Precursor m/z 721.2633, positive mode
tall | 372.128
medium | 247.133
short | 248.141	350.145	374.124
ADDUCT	[2M+Na]+
NEUTRAL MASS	349.1373
FORMULA	C16H20FN5OS
PRECURSOR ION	C32H40F2N10NaO2S2+
SMILES	c1cc(NC(=O)N(C)CC2CC(F)CN2Cc2cncnc2)cs1
NAME	3-{[(2S,4S)-4-fluoro-1-[(pyrimidin-5-yl)methyl]pyrrolidin-2-yl]methyl}-3-methyl-1-(thiophen-3-yl)urea
INSTRUMENT	Bruker timsTOF Pro 2
COLLISION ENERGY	stepped 20/40/60 eV
CCS	247.4
